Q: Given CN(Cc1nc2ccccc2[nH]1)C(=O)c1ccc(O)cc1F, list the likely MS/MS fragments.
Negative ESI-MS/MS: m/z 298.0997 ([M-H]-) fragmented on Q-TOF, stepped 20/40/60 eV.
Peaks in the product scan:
mz | Rel. Int. [%]
111.0246 | 15
117.0455 | 31
130.0536 | 42
160.0882 | 100
168.0465 | 25
235.0508 | 9
278.0937 | 81
298.0991 | 12
